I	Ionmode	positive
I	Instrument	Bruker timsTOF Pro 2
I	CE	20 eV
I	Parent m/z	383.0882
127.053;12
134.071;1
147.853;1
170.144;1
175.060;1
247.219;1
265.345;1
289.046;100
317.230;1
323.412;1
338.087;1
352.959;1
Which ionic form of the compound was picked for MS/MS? [M+H]+
Neutral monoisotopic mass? 382.0799
Formulas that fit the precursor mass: C17H19O8P (-2.2 ppm), C17H16F2N2O4S (+2.7 ppm), C13H23N2O5PS2 (+6.1 ppm); 187 CHNOPSFCl formulas within 10 ppm
State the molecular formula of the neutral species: C17H16F2N2O4S
Precursor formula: C17H17F2N2O4S+
SMILES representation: O=C(Oc1ccccc1)N1CCN(S(=O)(=O)c2c(F)cccc2F)CC1
What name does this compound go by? phenyl 4-(2,6-difluorobenzenesulfonyl)piperazine-1-carboxylate
